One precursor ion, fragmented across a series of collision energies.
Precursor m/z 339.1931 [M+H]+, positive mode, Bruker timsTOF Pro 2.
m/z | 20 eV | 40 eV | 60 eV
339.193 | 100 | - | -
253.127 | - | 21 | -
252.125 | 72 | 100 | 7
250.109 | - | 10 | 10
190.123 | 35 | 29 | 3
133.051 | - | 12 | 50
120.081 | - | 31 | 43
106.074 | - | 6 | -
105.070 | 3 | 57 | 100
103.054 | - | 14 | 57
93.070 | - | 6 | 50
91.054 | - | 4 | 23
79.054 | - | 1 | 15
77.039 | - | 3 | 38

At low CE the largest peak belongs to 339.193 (C18H23N6O+); by high CE, 105.070 (C8H9+) is largest.
- Identify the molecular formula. C18H22N6O
- Enter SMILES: Cn1ncc2c(NCc3ccccc3CN3CCC(O)C3)ncnc21
